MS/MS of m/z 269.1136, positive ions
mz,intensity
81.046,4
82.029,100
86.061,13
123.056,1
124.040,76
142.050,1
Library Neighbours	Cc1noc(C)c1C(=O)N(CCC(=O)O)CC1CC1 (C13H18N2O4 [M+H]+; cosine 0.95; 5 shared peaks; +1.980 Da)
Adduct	[M+H]+
Formula	C12H16N2O5
Fragments	124.040 C6H6NO2+, 86.061 C4H8NO+, 82.029 C4H4NO+, 81.046 C4H5N2+
Smiles	Cc1noc(C)c1C(=O)N1CCOCC1CC(=O)O
Instrument	Bruker timsTOF Pro 2
Collision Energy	40 eV
